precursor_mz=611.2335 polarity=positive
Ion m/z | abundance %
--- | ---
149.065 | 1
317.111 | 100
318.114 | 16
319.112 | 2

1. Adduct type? [2M+Na]+
2. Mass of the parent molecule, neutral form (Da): 294.1216
3. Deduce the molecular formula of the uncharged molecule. C14H18N2O5
4. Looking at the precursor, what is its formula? C28H36N4NaO10+
5. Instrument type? Bruker timsTOF Pro 2
6. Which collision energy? 40 eV
7. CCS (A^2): 236.1
